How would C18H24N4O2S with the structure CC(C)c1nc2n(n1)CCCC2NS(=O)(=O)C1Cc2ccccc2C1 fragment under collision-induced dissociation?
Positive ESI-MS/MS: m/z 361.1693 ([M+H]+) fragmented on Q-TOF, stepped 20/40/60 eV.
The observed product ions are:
{"Mz": [68.049, 91.054, 97.076, 115.054, 117.070, 122.072, 140.028, 164.119, 181.145, 227.097, 361.170], "abundance": [7, 8, 5, 18, 37, 5, 2, 83, 3, 11, 100]}
CCS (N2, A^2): 182.4
